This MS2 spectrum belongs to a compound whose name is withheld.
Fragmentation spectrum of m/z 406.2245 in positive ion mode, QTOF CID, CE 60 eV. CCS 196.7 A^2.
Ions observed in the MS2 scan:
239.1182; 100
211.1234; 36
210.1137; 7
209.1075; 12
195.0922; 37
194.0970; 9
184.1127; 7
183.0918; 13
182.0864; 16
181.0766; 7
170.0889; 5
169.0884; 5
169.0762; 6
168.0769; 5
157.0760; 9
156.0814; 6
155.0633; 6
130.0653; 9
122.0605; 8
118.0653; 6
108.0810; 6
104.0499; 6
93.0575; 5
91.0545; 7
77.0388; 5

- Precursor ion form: [M+H]+
- Which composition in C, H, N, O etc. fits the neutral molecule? C23H27N5O2
- Putative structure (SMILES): Cc1noc(C2CCCN(C(=O)c3nn(-c4ccccc4)c4c3CCCCC4)C2)n1
